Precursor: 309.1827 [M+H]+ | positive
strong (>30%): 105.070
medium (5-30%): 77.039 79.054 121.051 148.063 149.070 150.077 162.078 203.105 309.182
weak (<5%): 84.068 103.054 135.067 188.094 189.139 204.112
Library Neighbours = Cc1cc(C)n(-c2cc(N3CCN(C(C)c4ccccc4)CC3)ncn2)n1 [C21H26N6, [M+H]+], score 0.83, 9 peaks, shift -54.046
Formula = C17H20N6
Smiles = Cc1ccccc1CN1CCN(c2ncnc3[nH]ncc23)CC1
Instrument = Bruker timsTOF Pro 2
Collision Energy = 40 eV
Ccs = 178.5
